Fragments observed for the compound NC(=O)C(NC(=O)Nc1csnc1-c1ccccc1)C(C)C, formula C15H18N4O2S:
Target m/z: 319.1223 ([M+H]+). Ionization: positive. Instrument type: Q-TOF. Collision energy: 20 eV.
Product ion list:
strong (>30%): 203.028 [C10H7N2OS+] 274.102 [C14H16N3OS+]
medium (5-30%): 72.082 [C4H10N+] 117.103 [C5H13N2O+] 319.122 [C15H19N4O2S+]
weak (<5%): 177.049 [C9H9N2S+] 302.098 [C15H16N3O2S+]
CCS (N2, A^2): 173.6
